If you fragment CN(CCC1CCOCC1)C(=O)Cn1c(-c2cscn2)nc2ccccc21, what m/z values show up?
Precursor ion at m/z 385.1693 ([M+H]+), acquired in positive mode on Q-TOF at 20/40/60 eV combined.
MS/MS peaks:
strong (>30%): 214.0443 [C11H8N3S+] 385.1709 [C20H25N4O2S+]
medium (5-30%): 187.0334 242.0393 [C12H8N3OS+]
weak (<5%): 129.0459 [C8H5N2+] 156.1389 [C9H18NO+] 170.0720 [C10H8N3+]
